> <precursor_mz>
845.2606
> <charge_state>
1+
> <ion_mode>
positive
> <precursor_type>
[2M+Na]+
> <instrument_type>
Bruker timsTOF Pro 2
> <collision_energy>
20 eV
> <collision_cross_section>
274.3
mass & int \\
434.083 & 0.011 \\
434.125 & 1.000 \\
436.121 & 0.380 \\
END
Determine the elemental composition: C22H22ClN3O3
Which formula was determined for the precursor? C44H44Cl2N6NaO6+
